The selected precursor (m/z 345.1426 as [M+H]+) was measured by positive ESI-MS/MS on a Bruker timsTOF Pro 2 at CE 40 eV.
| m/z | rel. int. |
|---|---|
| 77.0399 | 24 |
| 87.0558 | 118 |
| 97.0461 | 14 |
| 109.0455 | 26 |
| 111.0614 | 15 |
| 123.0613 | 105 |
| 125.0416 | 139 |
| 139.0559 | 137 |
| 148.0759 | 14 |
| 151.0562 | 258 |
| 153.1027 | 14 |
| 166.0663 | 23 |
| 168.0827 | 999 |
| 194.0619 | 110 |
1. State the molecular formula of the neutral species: C16H19F3N2O3
2. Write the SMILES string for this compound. O(C(F)F)C1CCC(NC(=O)N2CCOc3cc(F)ccc3C2)C1
